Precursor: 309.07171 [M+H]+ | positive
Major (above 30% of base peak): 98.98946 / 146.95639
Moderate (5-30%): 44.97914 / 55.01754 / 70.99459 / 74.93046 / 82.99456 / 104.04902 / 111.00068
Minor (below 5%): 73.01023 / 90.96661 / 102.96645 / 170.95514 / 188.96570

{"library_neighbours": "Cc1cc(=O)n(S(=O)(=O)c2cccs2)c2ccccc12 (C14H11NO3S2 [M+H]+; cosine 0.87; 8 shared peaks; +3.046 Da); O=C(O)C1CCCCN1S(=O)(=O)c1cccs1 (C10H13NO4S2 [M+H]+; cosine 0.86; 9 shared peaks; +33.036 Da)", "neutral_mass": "308.0653", "formula": "C14H16N2O2S2", "fragments": "146.95639 C4H3O2S2+, 104.04902 C7H6N+, 82.99456 C4H3S+", "smiles": "CCCN=C(NS(=O)(=O)c1cccs1)c1ccccc1", "name": "N-[phenyl(propylamino)methylene]-2-thiophenesulfonamide", "instrument": "Orbitrap ID-X", "collision_energy": "NCE 60%"}
